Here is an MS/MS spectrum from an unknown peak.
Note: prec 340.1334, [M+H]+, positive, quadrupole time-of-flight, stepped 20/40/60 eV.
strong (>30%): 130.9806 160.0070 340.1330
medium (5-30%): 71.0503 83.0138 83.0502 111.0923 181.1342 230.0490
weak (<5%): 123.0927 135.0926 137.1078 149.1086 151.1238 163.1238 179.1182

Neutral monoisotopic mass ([M+H]+): 340.1334 - 1.0073 = 339.1261 Da
Of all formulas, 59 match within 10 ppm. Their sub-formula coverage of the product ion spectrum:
C14H19FN5O2P +0.2 ppm, 100%
C12H22FN3O5S -0.9 ppm, 100%
C15H21N3O4S +2.5 ppm, 100%
C11H20F2N5O3P -3.1 ppm, 100%
Equal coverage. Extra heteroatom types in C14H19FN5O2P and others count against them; C15H21N3O4S stands (+2.5 ppm, RDBE 7).
Product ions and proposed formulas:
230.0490 C9H12NO4S+, loss of C6H10N2
181.1342 C10H17N2O+, loss of C5H5NO3S
160.0070 C5H6NO3S+, loss of C10H16N2O
137.1078 C8H13N2+, loss of C7H9NO4S
130.9806 C4H3O3S+, loss of C11H19N3O
111.0923 C6H11N2+, loss of C9H11NO4S
83.0502 C5H7O+, loss of C10H15N3O3S
71.0503 C4H7O+, loss of C11H15N3O3S
Cleavage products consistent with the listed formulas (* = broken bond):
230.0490 *C1OCCC1CNS(=O)(=O)c1ccoc1
181.1342 *C1CCOC1c1c(C)nn(C)c1C
160.0070 *CNS(=O)(=O)c1ccoc1
130.9806 *S(=O)(=O)c1ccoc1
The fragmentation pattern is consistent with Cc1nn(C)c(C)c1C1OCCC1CNS(=O)(=O)c1ccoc1, formula C15H21N3O4S.
